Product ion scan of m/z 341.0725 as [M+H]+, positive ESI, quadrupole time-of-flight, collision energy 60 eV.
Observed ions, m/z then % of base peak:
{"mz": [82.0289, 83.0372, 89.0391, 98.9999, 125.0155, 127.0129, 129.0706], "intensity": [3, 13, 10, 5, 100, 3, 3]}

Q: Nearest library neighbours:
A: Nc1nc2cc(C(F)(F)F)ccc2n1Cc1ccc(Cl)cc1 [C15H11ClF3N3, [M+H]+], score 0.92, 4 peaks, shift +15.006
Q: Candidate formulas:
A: C15H17ClN2O3S (+1.1 ppm), C16H9F5N2O (+5.1 ppm), C16H18ClO4P (+6.2 ppm); 116 CHNOPSFCl formulas within 10 ppm
Q: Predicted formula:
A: C15H17ClN2O3S
Q: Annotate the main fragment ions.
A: 125.0155 C7H6Cl+, 89.0391 C7H5+, 83.0372 C4H5NO+
Q: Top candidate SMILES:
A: O=S(=O)(Cc1ccno1)NC(c1ccc(Cl)cc1)C1CCC1
